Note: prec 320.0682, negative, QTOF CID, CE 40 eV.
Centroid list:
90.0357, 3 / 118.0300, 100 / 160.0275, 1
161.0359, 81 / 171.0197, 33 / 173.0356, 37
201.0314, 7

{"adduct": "[M-H]-", "neutral_mass": "321.0750", "formula": "C17H11N3O4", "fragments": "173.0356 C9H5N2O2-; 161.0359 C8H5N2O2-; 118.0300 C7H4NO-", "smiles": "N#Cc1ccc(OCC(=O)Nc2cccc3c2C(=O)NC3=O)cc1", "name": "2-(4-cyanophenoxy)-N-(1,3-dioxo-2,3-dihydro-1H-isoindol-4-yl)acetamide"}
